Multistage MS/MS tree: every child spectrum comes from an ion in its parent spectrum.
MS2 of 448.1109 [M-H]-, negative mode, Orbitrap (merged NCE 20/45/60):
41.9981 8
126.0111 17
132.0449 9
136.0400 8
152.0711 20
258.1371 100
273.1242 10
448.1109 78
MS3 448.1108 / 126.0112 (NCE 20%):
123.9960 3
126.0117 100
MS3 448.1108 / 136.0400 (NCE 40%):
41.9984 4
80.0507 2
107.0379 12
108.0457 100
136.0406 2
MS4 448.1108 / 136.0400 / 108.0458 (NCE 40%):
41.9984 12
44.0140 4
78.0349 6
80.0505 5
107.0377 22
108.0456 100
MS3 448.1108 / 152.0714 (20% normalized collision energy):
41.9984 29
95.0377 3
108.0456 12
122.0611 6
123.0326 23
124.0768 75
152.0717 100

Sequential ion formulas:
C21H23ClN3O4S-, minus C15H18N2O4S gives C6H5ClN-
C21H23ClN3O4S-, minus C14H17ClN2O2S gives C7H6NO2-, minus CO gives C6H6NO-
C21H23ClN3O4S-, minus C13H13ClN2O2S gives C8H10NO2-
{"formula": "C21H24ClN3O4S", "smiles": "CCC1CC(C(=O)Nc2ccc(C)c(S(=O)(=O)Nc3ccc(Cl)cc3)c2)CC(=O)N1"}
